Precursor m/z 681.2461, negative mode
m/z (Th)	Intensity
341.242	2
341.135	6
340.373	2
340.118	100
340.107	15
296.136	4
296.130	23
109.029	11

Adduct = [2M-H]-
Formula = C19H19NO5
Groups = carboxylic acid; amide; benzene ring
Smiles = O=C(CCc1ccccc1C(=O)O)NCC1COc2ccccc2O1
Instrument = Bruker timsTOF Pro 2
Collision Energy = 40 eV
Ccs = 263.6
